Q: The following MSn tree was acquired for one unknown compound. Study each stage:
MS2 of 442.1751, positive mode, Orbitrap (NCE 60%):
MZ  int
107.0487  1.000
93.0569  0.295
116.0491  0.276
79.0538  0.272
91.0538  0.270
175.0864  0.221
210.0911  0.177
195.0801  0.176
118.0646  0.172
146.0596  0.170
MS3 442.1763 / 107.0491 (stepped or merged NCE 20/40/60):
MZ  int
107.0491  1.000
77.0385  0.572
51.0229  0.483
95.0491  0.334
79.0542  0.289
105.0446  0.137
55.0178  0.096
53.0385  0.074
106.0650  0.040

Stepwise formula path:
C26H24N3O4+, minus C19H17N3O3 gives C7H7O+
1. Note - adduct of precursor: [M+H]+
2. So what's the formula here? C26H23N3O4
3. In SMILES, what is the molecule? COc1ccc(C=NNC(=O)COc2ccccc2)cc1COc1cccc2cccnc12
4. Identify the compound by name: N'-{4-methoxy-3-[(8-quinolinyloxy)methyl]benzylidene}-2-phenoxyacetohydrazide
